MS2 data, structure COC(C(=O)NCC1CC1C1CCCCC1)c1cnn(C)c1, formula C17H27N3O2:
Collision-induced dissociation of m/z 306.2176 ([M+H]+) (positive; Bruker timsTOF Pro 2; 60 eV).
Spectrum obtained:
77.0394 6 C6H5+
79.0545 13 C6H7+
80.0497 14 C5H6N+
81.0699 12 C6H9+
82.0654 5 C5H8N+
83.0607 60 C4H7N2+
91.0533 6 C7H7+
93.0434 5 C5H5N2+
93.0569 5 C6H7N+
93.0699 5 C7H9+
95.0609 76 C5H7N2+
107.0617 4 C6H7N2+
109.0405 15 C5H5N2O+
109.0759 7 C6H9N2+
110.0715 11 C5H8N3+
111.0557 100 C5H7N2O+
121.0767 11
123.0558 12 C6H7N2O+
125.0714 7 C6H9N2O+
131.0605 5
